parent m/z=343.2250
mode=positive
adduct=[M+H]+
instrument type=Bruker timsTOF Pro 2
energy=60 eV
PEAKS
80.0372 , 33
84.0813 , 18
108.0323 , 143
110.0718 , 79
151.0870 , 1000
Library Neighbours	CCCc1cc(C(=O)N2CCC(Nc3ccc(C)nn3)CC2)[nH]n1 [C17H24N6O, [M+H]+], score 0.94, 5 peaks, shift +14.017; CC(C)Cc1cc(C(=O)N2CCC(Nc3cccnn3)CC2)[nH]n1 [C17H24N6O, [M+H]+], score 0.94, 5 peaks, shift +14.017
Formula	C18H26N6O
Fragments	151.0870 C8H11N2O+, 110.0718 C5H8N3+, 80.0372 C4H4N2+
Smiles	Cc1ccc(NC2CCN(C(=O)c3cc(CC(C)C)n[nH]3)CC2)nn1
Name	6-methyl-N-{1-[3-(2-methylpropyl)-1H-pyrazole-5-carbonyl]piperidin-4-yl}pyridazin-3-amine
